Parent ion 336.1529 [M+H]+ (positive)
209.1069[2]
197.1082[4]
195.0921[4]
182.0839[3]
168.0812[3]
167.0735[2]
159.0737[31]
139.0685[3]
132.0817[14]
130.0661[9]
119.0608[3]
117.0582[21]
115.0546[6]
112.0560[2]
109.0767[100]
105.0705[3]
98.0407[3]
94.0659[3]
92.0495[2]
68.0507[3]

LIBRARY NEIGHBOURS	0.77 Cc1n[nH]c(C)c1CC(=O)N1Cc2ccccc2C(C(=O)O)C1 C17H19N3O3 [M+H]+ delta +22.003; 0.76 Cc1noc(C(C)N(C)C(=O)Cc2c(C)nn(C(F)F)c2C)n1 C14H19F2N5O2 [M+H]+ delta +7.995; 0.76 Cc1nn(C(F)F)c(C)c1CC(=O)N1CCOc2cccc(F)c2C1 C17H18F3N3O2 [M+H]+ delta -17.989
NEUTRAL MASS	335.1445
FORMULA	C17H19F2N3O2
FRAGMENTS	159.0737 C7H9F2N2+; 119.0608 C7H7N2+; 115.0546 C9H7+
SMILES	Cc1c(CC(=O)N2CC(CO)c3ccccc32)c(C)nn1C(F)F
INSTRUMENT	Bruker timsTOF Pro 2
COLLISION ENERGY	60 eV
CCS	179.4
